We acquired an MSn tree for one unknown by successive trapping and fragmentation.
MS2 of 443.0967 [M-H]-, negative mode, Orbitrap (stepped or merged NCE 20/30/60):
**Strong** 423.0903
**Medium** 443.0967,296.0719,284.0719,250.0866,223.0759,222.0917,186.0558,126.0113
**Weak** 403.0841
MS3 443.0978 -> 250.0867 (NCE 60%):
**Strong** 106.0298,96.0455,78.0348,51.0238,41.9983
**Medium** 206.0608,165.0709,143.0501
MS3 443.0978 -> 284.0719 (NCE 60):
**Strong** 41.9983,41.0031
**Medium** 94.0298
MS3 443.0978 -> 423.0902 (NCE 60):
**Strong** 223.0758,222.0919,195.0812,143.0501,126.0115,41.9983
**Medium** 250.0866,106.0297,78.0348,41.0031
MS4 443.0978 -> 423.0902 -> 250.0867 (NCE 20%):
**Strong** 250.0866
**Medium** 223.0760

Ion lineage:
C23H18ClF2N2O3- -(C7H6ClF2NO)-> C16H12NO2-
C23H18ClF2N2O3- -(FH)-> C23H17ClFN2O3- -(C7H5ClFNO)-> C16H12NO2-
1. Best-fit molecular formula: C23H19ClF2N2O3
2. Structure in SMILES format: O=C(Nc1ccc(Cl)cc1)C1CN(C(=O)c2cccc(-c3ccco3)c2)CC(F)(F)C1
